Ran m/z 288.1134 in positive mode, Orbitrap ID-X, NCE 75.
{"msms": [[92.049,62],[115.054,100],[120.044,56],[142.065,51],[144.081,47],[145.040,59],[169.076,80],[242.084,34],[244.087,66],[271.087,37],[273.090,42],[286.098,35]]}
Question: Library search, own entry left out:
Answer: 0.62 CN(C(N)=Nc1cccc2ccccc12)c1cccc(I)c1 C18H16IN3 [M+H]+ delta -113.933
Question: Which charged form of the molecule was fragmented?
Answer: [M+H]+
Question: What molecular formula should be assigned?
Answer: C18H13N3O
Question: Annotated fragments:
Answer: 244.087 C16H10N3+, 145.040 C8H5N2O+, 115.054 C9H7+
Question: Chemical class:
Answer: Indoles and derivatives / Pyridoindoles
Question: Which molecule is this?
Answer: Rutaecarpine
Question: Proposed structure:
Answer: O=c1c2ccccc2nc2n1CCc1c-2[nH]c2ccccc12
Question: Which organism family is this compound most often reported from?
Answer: Rutaceae
